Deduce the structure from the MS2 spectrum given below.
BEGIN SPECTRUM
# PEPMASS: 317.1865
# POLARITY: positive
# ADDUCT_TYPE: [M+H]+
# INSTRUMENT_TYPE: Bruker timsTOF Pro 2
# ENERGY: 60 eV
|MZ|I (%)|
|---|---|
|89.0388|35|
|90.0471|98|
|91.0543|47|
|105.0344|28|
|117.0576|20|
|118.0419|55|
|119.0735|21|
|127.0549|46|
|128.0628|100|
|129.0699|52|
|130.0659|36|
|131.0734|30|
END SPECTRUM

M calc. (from [M+H]+): 317.1865 - 1.0073 = 316.1792 Da
Tolerance 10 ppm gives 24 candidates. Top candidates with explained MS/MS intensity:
C18H24N2O3 +1.7 ppm, 100%
C12H25N6O2P +4.9 ppm, 76%
C16H21FN6 -6.2 ppm, 95%
C13H22F2N6O -9.8 ppm, 85%
The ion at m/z 105.0344 discriminates the candidates: C18H24N2O3 gives C7H5O+, while C16H21FN6 offers no subformula.
Result: C18H24N2O3 explains the most MS/MS signal at +1.7 ppm, RDBE 8.
Identify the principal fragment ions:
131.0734 C9H9N+, loss of C9H16NO3
130.0659 C9H8N+, loss of C9H17NO3
118.0419 C8H6O+, loss of C10H19N2O2
90.0471 C7H6+, loss of C11H19N2O3
89.0388 C7H5+, loss of C11H20N2O3
Spectrum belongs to N-{[4-(cyclopropylcarbamoyl)phenyl]methyl}-N-methyloxane-4-carboxamide (C18H24N2O3); structure given as CN(Cc1ccc(C(=O)NC2CC2)cc1)C(=O)C1CCOCC1.
